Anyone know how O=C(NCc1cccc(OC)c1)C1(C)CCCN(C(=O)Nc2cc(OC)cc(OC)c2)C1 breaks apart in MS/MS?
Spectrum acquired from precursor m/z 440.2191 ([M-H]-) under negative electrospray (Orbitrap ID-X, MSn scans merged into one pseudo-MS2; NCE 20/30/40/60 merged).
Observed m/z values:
  41.9984	3
  92.0269	2
  93.0347	3
  106.0426	3
  120.0456	32
  177.0796	6
  192.1030	38
  261.1605	100
